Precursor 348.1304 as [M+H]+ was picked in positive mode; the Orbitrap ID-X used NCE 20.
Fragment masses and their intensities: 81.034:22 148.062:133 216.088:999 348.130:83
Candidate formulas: C14H25Cl2F2NO2 (+0.2 ppm), C15H17N5O5 (+0.4 ppm), C12H21ClF3N3O3 (+2.2 ppm), C18H22ClN3S (+2.4 ppm), C14H22ClN3O5 (-4.8 ppm); 37 CHNOPSFCl formulas within 5 ppm
Neutral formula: C15H17N5O5
Note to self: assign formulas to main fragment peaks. 216.088 C10H10N5O+, 148.062 C6H6N5+
How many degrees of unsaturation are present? 10
Pathway, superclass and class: Alkaloids / Pseudoalkaloids
Resolved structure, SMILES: OCC1OC(n2cnc3c(NCc4ccco4)ncnc32)C(O)C1O
Name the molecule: Kinetin riboside
From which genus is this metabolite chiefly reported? Cocos
